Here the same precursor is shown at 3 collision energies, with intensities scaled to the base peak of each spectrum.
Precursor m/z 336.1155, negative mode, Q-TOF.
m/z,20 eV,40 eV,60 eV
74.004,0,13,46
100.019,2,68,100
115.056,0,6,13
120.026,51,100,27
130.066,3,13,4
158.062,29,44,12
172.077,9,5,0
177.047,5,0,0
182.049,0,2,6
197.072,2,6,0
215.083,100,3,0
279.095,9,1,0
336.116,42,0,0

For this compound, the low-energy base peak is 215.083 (C12H11N2O2-) and the high-energy base peak is 100.019 (C7H2N-).
adduct: [M-H]-
fragments: 215.083 C12H11N2O2-; 158.062 C10H8NO-; 130.066 C9H8N-; 120.026 C7H3FN-; 115.056 C9H7-; 100.019 C7H2N-
formula: C19H16FN3O2
smiles: CNC(=O)C1Cc2ccccc2CN1C(=O)c1ccc(F)c(C#N)c1
name: 2-(3-cyano-4-fluorobenzoyl)-N-methyl-1,2,3,4-tetrahydroisoquinoline-3-carboxamide
